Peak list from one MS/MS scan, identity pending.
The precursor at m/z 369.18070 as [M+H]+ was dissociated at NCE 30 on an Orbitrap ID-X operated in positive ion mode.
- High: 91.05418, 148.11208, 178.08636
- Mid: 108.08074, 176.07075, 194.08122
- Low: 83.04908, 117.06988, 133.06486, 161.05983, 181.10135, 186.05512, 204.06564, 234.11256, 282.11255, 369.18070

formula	C21H24N2O4
smiles	CC1(C)OC(C(=O)NCc2ccccc2)C(C(=O)NCc2ccccc2)O1
